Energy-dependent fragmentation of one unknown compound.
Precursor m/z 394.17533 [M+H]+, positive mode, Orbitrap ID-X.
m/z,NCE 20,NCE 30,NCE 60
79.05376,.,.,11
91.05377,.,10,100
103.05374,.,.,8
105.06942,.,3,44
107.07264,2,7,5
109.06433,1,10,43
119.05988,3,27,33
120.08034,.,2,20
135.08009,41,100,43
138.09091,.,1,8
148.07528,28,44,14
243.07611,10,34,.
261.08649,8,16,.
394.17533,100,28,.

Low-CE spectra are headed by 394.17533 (C22H24N3O4+); high-CE spectra are headed by 91.05377 (C7H7+).
{"fragments": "243.07611 C13H11N2O3+; 148.07528 C9H10NO+; 135.08009 C9H11O+; 120.08034 C8H10N+; 109.06433 C7H9O+; 105.06942 C8H9+; 91.05377 C7H7+; 79.05376 C6H7+", "formula": "C22H23N3O4", "smiles": "COc1ccccc1CCNC(=O)c1nn(-c2ccccc2C)c(=O)cc1OC"}
